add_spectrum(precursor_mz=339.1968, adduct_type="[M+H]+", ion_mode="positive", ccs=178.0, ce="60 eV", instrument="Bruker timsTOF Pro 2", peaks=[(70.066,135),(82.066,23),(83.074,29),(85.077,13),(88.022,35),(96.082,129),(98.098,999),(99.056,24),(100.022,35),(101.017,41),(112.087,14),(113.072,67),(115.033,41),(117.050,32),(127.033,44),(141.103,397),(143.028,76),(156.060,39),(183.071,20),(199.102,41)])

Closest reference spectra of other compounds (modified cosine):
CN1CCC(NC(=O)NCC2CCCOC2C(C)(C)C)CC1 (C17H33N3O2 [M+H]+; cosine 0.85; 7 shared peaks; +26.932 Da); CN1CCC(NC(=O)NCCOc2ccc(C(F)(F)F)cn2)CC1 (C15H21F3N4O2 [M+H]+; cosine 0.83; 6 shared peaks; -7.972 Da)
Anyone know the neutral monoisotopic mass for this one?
338.1889
What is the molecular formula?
C15H26N6OS
Fragment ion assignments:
199.102 C8H15N4S+, 141.103 C7H13N2O+, 127.033 C5H7N2S+, 115.033 C4H7N2S+, 113.072 C5H9N2O+, 98.098 C6H12N+, 96.082 C6H10N+, 70.066 C4H8N+
Identify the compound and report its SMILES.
CCc1nsc(N2CCN(C(=O)NC3CCN(C)CC3)CC2)n1
